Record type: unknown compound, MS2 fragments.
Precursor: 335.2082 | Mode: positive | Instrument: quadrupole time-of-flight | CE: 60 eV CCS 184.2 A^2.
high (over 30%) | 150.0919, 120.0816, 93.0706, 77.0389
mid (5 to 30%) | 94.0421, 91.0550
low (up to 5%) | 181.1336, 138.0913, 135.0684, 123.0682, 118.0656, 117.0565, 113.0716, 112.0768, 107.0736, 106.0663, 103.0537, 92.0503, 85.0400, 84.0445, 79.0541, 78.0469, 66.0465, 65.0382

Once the [M+H]+ adduct is accounted for, M = 335.2082 - 1.0073 = 334.2009 Da.
The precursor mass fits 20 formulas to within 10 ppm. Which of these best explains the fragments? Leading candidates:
C17H26N4O3 +1.3 ppm, 100%
C10H23FN10O2 +5.9 ppm, 98%
C15H25F3N4O +8.6 ppm, 98%
C13H22N10O +9.3 ppm, 100%
Candidates C17H26N4O3 and C13H22N10O share identical fragment coverage; final call C17H26N4O3 (+1.3 ppm, RDBE 7).
Explained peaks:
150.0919 C9H12NO+, loss of C8H15N3O2
120.0816 C8H10N+, loss of C9H17N3O3
118.0656 C8H8N+, loss of C9H19N3O3
91.0550 C7H7+, loss of C10H20N4O3
Hence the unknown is CCN1CC(NC(=O)N(C)Cc2ncc(C)c(OC)c2C)CC1=O, corresponding to C17H26N4O3.
A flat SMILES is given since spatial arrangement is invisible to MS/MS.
